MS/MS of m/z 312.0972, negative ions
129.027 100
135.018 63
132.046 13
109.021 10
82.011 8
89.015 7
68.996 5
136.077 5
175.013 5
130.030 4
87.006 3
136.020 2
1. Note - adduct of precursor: [M-H]-
2. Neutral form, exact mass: 313.1038
3. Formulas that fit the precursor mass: C10H20ClN3O6 (+1.3 ppm), C14H14F3N3O2 (+2.1 ppm), C14H17F2N3OS (-5.0 ppm), C7H11F4N9O (+7.1 ppm), C16H21ClFNS (-7.2 ppm); 47 CHNOPSFCl formulas within 10 ppm
4. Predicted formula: C14H14F3N3O2
5. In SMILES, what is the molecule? O=C(Cn1ccc(C(F)(F)F)n1)Nc1ccc(CCO)cc1
6. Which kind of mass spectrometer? Bruker timsTOF Pro 2
7. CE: 40 eV
8. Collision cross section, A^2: 173.6
